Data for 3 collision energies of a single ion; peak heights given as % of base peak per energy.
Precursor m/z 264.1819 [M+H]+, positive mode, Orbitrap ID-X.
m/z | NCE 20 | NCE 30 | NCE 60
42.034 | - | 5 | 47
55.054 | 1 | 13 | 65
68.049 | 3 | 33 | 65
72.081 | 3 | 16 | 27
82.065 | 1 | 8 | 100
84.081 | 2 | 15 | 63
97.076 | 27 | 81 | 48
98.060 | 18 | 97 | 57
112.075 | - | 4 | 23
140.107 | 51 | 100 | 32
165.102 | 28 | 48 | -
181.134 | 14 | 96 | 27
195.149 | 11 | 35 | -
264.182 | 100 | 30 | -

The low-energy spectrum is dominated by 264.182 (C13H22N5O+), the high-energy spectrum by 82.065 (C5H8N+).
{"formula": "C13H21N5O", "smiles": "Cn1cc(CN2CCC(C(=O)N3CCCC3)C2)nn1"}
